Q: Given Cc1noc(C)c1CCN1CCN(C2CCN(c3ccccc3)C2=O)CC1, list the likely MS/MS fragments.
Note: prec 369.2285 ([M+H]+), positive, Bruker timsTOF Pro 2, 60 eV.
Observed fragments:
67.0425 / 3 C4H5N+
77.0394 / 10 C6H5+
79.0547 / 6 C6H7+
82.0658 / 100 C5H8N+
84.0821 / 4 C5H10N+
97.0767 / 19 C5H9N2+
98.0845 / 7 C5H10N2+
99.0924 / 7 C5H11N2+
104.0499 / 5 C7H6N+
106.0657 / 65 C7H8N+
112.1008 / 3 C6H12N2+
117.0577 / 4 C8H7N+
124.0761 / 46 C7H10NO+
132.0810 / 3 C9H10N+
160.0766 / 6 C10H10NO+
173.1074 / 3 C11H13N2+
Ion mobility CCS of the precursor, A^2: 185.4
